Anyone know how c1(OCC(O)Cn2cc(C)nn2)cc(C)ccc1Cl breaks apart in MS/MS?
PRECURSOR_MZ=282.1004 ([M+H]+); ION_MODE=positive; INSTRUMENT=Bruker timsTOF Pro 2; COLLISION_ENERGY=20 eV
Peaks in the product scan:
84.0556 10
96.0562 2
140.0822 100
146.0734 9
153.0469 4
181.0415 14
282.1005 7
CCS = 160.6
